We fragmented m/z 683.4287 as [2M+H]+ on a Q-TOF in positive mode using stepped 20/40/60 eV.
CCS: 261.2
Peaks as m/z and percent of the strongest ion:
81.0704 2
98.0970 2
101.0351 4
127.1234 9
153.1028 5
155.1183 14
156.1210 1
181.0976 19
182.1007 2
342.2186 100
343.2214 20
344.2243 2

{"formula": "C20H27N3O2", "fragments": "342.2186 C20H28N3O2+, 181.0976 C9H13N2O2+, 155.1183 C8H15N2O+, 153.1028 C8H13N2O+, 127.1234 C7H15N2+", "groups": "lactam; urea; benzene ring; piperazine", "name": "N-[(2-methyl-2,3-dihydro-1H-inden-2-yl)methyl]-3-oxo-decahydroquinoxaline-1-carboxamide", "smiles": "N1C(=O)CN(C(=O)NCC2(C)Cc3ccccc3C2)C2CCCCC12"}
